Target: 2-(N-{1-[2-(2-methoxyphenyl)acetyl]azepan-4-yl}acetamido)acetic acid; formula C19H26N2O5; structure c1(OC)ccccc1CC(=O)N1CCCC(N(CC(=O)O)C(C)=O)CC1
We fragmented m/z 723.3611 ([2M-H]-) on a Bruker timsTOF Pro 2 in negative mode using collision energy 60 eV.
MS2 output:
121.0658 70
133.0293 33
171.1139 489
213.1248 62
317.1867 206
319.1663 999
361.1762 357
